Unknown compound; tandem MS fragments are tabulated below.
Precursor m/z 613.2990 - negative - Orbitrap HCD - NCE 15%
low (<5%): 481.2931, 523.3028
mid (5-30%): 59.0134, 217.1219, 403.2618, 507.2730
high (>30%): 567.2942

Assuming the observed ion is [M+HCOO]-, M is 613.2990 - 44.9982 = 568.3008 Da.
5 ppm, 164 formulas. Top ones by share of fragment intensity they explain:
C35H46F2S2 -0.2 ppm, 36%
C29H40N6O6 -0.2 ppm, 36%
C21H44N8O8S +0.9 ppm, 36%
C35H38F2N4O -1.0 ppm, 36%
C33H44O8 -5.0 ppm, 100%
Taking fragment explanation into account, C33H44O8 ranks highest (-5.0 ppm; RDBE 12).
Major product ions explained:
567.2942 C33H43O8-, loss of formic acid from the adduct (CH2O2)
523.3028 C32H43O6-, loss of C2H2O4
507.2730 C31H39O6-, loss of C3H6O4
481.2931 C30H41O5-, loss of C4H4O5
403.2618 C28H35O2-, loss of C6H10O8
217.1219 C14H17O2-, loss of C20H28O8
59.0134 C2H3O2-, loss of C32H42O8; acetate or sugar cross-ring ion
For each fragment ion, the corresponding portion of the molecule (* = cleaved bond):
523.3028 *C(CCC=C(C)C)=C1C(OC(C)=O)CC2(C)C1CCC1C3(C)C=CC(=O)C(C)C3C(OC(C)=O)C(=O)C12C
Name: helvolic acid; Formula: C33H44O8; SMILES: C12(C)CC(OC(C)=O)C(=C(CCC=C(C)C)C(=O)O)C1CCC1C3(C)C=CC(=O)C(C)C3C(OC(C)=O)C(=O)C12C
Stereo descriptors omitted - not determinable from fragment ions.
